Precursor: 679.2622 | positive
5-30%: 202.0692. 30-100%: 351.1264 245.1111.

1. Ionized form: [2M+Na]+
2. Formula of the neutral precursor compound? C17H20N4OS
3. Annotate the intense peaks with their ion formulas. 245.1111 C14H17N2S+
4. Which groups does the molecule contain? tertiary amine; benzene ring; thiazole
5. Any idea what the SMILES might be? CCc1ccc(-c2nc(CN(C)Cc3noc(C)n3)cs2)cc1
6. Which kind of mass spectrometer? Bruker timsTOF Pro 2
7. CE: 40 eV
8. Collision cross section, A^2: 241.9
